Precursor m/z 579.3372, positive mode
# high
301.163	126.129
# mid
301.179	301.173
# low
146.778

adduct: [2M+Na]+
formula: C14H22N4O2
fragments: 301.163 C14H22N4NaO2+, 126.129 C8H16N+
groups: amide, methoxy, tertiary amine, pyrrolidine, pyrimidine
name: 5-methoxy-N-{[(2S)-1-propylpyrrolidin-2-yl]methyl}pyrimidine-2-carboxamide
smiles: CCCN1CCCC1CNC(=O)c1ncc(OC)cn1
instrument: Bruker timsTOF Pro 2
collision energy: 60 eV
ccs: 258.7
